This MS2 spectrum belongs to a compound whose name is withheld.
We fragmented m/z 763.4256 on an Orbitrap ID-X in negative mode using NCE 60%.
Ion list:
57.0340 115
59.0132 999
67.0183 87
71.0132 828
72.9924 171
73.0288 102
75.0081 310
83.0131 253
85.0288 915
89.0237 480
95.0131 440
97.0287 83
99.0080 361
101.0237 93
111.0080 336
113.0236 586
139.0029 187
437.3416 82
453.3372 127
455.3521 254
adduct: [M-H]-
formula: C41H64O13
smiles: CC1(C)CCC2(C(=O)O)CCC3(C)C(=CCC4C5(C)CCC(OC6OC(C(=O)O)C(O)C(OC7OCC(O)C(O)C7O)C6O)C(C)(C)C5CCC43C)C2C1
name: Momordin Ic
reported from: Momordica cochinchinensis, Anredera baselloides, Anredera cordifolia
